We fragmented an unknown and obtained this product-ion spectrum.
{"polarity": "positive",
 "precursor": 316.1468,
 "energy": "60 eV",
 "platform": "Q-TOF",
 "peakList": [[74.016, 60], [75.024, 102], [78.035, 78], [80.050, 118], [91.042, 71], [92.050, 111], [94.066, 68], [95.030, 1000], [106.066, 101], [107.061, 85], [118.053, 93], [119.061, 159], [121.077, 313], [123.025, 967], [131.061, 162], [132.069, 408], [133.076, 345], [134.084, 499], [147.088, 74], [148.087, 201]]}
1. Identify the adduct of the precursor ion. [M+H]+
2. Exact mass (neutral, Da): 315.1383
3. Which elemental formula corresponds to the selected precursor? C17H19FN3O2+
4. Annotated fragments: 134.084 C8H10N2+; 133.076 C8H9N2+; 132.069 C8H8N2+; 123.025 C7H4FO+; 95.030 C6H4F+
5. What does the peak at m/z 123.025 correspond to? C7H4FO+
6. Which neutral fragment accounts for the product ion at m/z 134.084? C9H9FNO2
7. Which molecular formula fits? C17H18FN3O2
8. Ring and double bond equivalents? 10
9. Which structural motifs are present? amide; benzene ring; pyridine; morpholine; aryl fluoride
10. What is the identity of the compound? 3-fluoro-N-{[2-(morpholin-4-yl)pyridin-4-yl]methyl}benzamide
11. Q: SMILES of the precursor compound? O=C(NCc1ccnc(N2CCOCC2)c1)c1cccc(F)c1
